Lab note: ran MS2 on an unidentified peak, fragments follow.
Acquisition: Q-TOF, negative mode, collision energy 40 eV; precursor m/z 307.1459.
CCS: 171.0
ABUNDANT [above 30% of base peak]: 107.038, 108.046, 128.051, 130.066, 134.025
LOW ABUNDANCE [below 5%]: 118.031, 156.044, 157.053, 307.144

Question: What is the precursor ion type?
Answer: [M-H]-
Question: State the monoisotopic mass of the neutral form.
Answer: 308.1525
Question: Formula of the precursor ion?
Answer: C19H19N2O2-
Question: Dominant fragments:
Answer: 130.066 C9H8N-, 108.046 C6H6NO-, 107.038 C6H5NO-
Question: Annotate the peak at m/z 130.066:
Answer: C9H8N-
Question: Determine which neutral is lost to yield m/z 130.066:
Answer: C10H11NO2
Question: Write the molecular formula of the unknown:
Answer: C19H20N2O2
Question: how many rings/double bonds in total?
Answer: 11
Question: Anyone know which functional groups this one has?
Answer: amide; benzene ring; indole
Question: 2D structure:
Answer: CCCOc1ccccc1NC(=O)Cc1c[nH]c2ccccc12
